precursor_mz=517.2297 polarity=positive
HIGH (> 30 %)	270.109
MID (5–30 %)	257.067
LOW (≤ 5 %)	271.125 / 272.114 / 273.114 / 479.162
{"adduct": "[2M+Na]+", "neutral_mass": "247.1208", "formula": "C14H17NO3", "fragments": "270.109 C14H17NNaO3+", "instrument": "Bruker timsTOF Pro 2", "collision_energy": "40 eV", "ccs": "223.4"}
